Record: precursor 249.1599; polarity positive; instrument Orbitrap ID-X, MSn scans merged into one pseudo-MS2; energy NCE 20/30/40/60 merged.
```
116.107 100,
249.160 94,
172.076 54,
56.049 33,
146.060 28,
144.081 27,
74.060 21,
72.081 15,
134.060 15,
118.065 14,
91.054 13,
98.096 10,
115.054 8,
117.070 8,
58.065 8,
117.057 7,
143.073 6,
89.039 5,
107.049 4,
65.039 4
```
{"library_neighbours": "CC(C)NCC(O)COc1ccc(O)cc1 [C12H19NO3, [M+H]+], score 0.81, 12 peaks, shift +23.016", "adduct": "[M+H]+", "formula": "C14H20N2O2", "rdbe": "6", "class": "Indoles and derivatives / Indoles", "smiles": "CC(C)NCC(O)COc1cccc2[nH]ccc12", "name": "pindolol"}
